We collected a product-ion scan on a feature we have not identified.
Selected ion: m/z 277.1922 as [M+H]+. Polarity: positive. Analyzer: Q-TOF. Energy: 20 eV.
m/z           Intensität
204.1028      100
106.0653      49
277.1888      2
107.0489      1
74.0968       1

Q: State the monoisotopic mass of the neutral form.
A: 276.1838
Q: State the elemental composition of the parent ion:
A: C16H25N2O2+
Q: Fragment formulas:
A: 204.1028 C12H14NO2+, 106.0653 C7H8N+
Q: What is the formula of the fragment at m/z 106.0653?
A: C7H8N+
Q: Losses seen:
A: C4H11N (diethylamine) to 204.1028
Q: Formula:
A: C16H24N2O2
Q: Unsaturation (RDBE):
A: 6
Q: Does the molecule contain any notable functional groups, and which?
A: amide; tertiary amine; benzene ring
Q: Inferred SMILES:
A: c1cc(CN(CC)CC)ccc1NC(=O)C1CCOC1
